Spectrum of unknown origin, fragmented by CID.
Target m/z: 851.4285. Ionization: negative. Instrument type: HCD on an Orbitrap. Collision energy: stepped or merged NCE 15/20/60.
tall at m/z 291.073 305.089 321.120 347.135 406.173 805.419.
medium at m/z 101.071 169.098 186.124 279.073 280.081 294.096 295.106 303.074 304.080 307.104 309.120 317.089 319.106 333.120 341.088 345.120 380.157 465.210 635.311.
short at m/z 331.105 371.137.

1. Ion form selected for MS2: [M+HCOO]-
2. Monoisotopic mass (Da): 806.4291
3. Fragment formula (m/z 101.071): C4H9N2O-
4. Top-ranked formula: C42H56F2N8O6
5. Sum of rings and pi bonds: 18
6. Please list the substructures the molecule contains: amide, alcohol, secondary amine, benzene ring, indole, pyrrolidine, aryl fluoride
7. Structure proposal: CCC(NC(=O)C(C)NC)C(=O)N1CC(O)CC1Cc1c(-c2[nH]c3cc(F)ccc3c2CC2CC(O)CN2C(=O)C(CC)NC(=O)C(C)NC)[nH]c2cc(F)ccc12
8. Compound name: Birinapant
